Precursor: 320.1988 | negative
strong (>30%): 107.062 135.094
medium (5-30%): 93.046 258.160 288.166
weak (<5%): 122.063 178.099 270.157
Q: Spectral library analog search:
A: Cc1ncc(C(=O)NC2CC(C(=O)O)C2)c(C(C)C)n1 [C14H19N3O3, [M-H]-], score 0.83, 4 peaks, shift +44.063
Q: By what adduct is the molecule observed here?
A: [M-H]-
Q: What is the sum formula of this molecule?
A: C17H27N3O3
Q: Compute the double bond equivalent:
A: 6
Q: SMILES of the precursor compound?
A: Cc1ncc(C(=O)NC(C)C2(OC)CCOCC2)c(C(C)C)n1
Q: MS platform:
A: Bruker timsTOF Pro 2
Q: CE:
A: 40 eV
Q: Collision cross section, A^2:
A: 182.1
